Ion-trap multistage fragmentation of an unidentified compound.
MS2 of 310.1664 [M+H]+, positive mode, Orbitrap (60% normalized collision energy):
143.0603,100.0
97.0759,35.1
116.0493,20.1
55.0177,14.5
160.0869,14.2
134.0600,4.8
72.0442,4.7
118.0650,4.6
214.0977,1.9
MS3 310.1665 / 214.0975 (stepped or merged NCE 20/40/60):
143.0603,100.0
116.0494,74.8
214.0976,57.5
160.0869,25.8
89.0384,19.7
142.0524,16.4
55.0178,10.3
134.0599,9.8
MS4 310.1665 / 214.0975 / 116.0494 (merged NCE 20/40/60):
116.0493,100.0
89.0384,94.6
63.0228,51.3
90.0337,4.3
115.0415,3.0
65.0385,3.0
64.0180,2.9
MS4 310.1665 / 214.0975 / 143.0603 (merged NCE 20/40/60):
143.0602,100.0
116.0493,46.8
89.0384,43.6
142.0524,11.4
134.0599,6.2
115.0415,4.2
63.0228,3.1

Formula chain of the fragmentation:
C17H20N5O+, minus C5H8N2 gives C12H12N3O+, minus C4H6N2O gives C8H6N+
C17H20N5O+, minus C5H8N2 gives C12H12N3O+, minus C3H5NO gives C9H7N2+
Formula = C17H19N5O
Smiles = Cc1cc(C)n(CCC(=O)NN=Cc2c[nH]c3ccccc23)n1
